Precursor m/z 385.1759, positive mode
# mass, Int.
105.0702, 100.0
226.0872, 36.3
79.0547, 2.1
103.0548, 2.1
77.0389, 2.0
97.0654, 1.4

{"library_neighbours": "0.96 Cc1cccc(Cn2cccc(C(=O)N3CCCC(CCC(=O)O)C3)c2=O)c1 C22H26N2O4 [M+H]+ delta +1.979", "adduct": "[M+H]+", "candidate_formulas": "C21H24N2O5 (+0.3 ppm), C13H25F5N2O5 (+0.7 ppm), C14H22ClFN10 (-4.0 ppm); 96 CHNOPSFCl formulas within 10 ppm", "formula": "C21H24N2O5", "fragments": "226.0872 C14H12NO2+; 105.0702 C8H9+", "diagnostic_ions": "77.0389 = phenyl", "smiles": "COC1(CNC(=O)c2cccn(Cc3cccc(C)c3)c2=O)CC(C(=O)O)C1", "instrument": "Bruker timsTOF Pro 2", "collision_energy": "40 eV", "ccs": "200.4"}
